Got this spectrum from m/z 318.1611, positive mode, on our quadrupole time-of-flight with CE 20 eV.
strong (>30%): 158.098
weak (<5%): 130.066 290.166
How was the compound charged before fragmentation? [M+H]+. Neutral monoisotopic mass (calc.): 317.1528. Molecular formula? C20H19N3O. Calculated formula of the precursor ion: C20H20N3O+. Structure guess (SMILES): C#Cc1cccc(N(CC)Cc2nnc(-c3ccc(C)cc3)o2)c1.
